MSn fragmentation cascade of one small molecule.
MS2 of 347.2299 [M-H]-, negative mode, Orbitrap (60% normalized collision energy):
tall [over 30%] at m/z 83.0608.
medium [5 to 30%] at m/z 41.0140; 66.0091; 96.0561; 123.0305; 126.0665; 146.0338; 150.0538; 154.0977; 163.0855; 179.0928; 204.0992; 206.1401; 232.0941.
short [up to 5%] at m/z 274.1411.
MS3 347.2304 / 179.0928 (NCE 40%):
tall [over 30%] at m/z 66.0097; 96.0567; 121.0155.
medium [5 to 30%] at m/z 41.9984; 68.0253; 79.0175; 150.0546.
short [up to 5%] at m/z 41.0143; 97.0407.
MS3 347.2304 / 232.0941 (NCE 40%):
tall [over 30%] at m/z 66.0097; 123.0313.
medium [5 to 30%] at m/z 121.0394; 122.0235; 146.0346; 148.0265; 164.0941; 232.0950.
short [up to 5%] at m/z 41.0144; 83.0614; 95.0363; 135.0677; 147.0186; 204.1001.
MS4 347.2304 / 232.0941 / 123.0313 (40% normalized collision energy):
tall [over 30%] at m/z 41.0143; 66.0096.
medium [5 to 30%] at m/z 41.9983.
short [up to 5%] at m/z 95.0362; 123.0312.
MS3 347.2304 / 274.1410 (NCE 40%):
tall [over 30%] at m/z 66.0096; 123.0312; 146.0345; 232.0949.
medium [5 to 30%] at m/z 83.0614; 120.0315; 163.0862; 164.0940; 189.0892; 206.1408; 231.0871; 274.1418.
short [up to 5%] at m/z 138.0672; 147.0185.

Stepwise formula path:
C16H27N8O-, minus C7H17N gives C9H10N7O-
C16H27N8O-, minus C4H11N gives C12H16N7O-
Provide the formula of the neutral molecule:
C16H28N8O
Give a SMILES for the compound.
CCN(CC)C(=O)CN(C#N)c1nc(NC(C)C)nc(NC(C)C)n1
